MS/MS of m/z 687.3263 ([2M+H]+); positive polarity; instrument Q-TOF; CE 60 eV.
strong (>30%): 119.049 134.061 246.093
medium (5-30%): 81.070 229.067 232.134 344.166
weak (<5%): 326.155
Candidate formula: C20H22FNO3
What's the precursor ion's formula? C40H45F2N2O6+
Which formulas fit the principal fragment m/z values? 246.093 C14H13FNO2+, 232.134 C14H18NO2+, 229.067 C14H10FO2+, 119.049 C8H7O+, 81.070 C6H9+
Hydrogen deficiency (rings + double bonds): 10
Assigned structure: O=C(NC1CCC(O)CC1)c1cccc(COc2cccc(F)c2)c1
